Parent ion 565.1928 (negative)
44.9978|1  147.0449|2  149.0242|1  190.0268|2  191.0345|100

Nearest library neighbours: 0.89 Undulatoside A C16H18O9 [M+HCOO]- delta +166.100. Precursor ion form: [M+HCOO]-. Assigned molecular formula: C26H32O11. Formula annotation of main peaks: 191.0345 C10H7O4-. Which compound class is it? Lipids and lipid-like molecules > Saccharolipids. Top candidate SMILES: Cc1cc(=O)c2c(O)cc(OC3OC(COC(=O)C4=CCC(C(C)(C)O)CC4)C(O)C(O)C3O)cc2o1. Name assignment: cypellocarpin C. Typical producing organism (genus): Eucalyptus. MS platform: Orbitrap ID-X. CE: NCE 60%.
